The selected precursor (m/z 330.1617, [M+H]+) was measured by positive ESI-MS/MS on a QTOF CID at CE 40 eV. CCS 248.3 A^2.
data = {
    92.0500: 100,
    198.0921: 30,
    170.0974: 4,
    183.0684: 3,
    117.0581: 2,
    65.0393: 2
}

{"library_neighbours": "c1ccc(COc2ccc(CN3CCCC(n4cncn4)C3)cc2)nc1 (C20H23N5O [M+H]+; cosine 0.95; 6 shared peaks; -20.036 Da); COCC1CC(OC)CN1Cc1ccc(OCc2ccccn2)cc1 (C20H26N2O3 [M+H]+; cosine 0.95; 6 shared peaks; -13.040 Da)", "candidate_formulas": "C18H20FN3O2 (+1.4 ppm), C10H27N5O3S2 (-3.4 ppm), C17H25ClFNO2 (-4.1 ppm); 39 CHNOPSFCl formulas within 10 ppm", "formula": "C18H20FN3O2", "fragments": "183.0684 C12H9NO+, 92.0500 C6H6N+", "groups": "amide, tertiary amine, benzene ring, pyridine, pyrrolidine", "smiles": "N1(Cc2ccc(OCc3ccccn3)cc2)CC(F)CC1C(N)=O", "name": "(2S,4R)-4-fluoro-1-({4-[(pyridin-2-yl)methoxy]phenyl}methyl)pyrrolidine-2-carboxamide"}
